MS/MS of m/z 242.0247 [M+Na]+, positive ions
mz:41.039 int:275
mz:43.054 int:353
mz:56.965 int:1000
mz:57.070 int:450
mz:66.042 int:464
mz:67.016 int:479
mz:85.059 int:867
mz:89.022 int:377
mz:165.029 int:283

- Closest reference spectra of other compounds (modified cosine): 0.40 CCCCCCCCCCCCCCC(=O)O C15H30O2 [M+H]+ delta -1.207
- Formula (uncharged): C11H9NO2S
- Structure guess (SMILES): Cc1ccc(-c2nc(C(=O)O)cs2)cc1
- Instrument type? Orbitrap ID-X
- Energy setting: 60% (normalized)
